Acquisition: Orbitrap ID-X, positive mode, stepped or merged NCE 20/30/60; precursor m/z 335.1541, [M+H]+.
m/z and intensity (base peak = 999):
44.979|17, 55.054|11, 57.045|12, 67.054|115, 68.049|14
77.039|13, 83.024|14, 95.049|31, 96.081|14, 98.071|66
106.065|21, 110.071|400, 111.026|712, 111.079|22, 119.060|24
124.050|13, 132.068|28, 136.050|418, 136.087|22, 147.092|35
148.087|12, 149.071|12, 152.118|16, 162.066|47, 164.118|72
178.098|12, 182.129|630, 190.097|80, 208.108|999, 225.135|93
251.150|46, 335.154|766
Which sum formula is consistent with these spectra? C16H22N4O2S. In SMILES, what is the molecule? CC(NC(=O)Nc1cc(C2CCCOC2)nn1C)c1cccs1.
